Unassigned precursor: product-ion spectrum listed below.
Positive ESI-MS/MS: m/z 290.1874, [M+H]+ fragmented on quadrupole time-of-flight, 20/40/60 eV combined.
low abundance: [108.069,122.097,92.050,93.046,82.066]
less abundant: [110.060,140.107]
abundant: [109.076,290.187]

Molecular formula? C16H23N3O2
So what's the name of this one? 3-(1-acetylpiperidin-4-yl)-N-(3-methylpyridin-4-yl)propanamide
Can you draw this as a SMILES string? CC(=O)N1CCC(CCC(=O)Nc2ccncc2C)CC1
